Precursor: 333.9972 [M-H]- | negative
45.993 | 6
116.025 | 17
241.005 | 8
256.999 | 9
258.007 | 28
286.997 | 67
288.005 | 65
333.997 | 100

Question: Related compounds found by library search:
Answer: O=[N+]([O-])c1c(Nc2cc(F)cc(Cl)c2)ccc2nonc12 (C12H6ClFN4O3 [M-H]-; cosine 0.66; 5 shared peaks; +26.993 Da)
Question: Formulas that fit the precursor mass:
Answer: C12H7FN5O2PS (+0.8 ppm), C13H9N3O4S2 (+3.1 ppm), C12H6ClN5O5 (-3.8 ppm), C12H11ClFNO5S (+4.3 ppm); 44 CHNOPSFCl formulas within 5 ppm
Question: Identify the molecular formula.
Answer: C12H6ClN5O5
Question: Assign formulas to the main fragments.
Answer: 288.005 C12H5ClN4O3-; 286.997 C12H4ClN4O3-; 258.007 C12H5ClN3O2-; 256.999 C12H4ClN3O2-; 116.025 C6H2N3-
Question: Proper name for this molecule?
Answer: HIF-2alpha-IN-3
Question: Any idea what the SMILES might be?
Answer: c1(Nc2ccc(Cl)c([N+](=O)[O-])c2)ccc2nonc2c1[N+](=O)[O-]
Question: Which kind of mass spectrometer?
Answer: Orbitrap ID-X
Question: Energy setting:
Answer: NCE 20
